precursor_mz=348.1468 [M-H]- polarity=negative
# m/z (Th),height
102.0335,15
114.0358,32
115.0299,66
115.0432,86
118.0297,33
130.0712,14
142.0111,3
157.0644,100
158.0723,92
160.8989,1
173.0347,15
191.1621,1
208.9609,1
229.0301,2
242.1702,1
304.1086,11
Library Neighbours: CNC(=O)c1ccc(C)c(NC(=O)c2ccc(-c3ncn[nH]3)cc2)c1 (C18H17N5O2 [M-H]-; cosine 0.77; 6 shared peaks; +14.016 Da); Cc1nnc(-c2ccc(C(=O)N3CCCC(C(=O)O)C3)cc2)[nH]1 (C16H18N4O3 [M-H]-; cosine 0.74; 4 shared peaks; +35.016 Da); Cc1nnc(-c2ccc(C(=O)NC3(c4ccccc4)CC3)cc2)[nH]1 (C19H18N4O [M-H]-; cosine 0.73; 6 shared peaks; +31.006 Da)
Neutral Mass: 349.1539
Formula: C19H19N5O2
Fragments: 158.0723 C9H8N3-; 118.0297 C7H4NO-; 115.0432 C8H5N-
Smiles: Cc1nc(-c2cccc(C(=O)Nc3cccc(C(=O)N(C)C)c3)c2)n[nH]1
Instrument: Bruker timsTOF Pro 2
Collision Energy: 60 eV
Ccs: 198.3
